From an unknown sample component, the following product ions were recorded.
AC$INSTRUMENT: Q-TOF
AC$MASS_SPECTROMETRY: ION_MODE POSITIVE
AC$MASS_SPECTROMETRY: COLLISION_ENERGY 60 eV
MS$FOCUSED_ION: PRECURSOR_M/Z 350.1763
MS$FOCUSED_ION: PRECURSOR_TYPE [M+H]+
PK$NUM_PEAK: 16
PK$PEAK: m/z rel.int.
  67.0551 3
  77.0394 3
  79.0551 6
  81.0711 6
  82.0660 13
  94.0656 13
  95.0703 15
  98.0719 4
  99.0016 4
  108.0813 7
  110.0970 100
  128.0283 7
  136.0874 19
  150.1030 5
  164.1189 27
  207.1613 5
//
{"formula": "C15H23N7OS", "smiles": "Cc1nc(C)n(CC2CCCN(CC(=O)Nc3nnc(C)s3)C2)n1"}
